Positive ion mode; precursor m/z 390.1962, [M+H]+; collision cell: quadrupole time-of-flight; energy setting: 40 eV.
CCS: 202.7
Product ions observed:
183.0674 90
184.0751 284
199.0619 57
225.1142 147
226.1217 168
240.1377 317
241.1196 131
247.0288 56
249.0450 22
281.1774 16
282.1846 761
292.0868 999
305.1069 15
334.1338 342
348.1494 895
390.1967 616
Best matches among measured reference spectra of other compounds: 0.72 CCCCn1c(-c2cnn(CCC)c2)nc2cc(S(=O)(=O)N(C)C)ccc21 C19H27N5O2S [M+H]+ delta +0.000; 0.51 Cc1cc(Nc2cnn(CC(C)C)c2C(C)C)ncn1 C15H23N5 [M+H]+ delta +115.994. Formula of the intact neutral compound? C19H27N5O2S. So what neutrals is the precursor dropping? C3H6 (propene) to 348.1494, C4H8 (butene) to 334.1338. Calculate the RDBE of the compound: 9. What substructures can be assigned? sulfonamide, benzene ring, imidazole, pyrazole. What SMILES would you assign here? CCCCn1c(-c2cnn(C(C)C)c2)nc2cc(S(=O)(=O)N(C)C)ccc21.
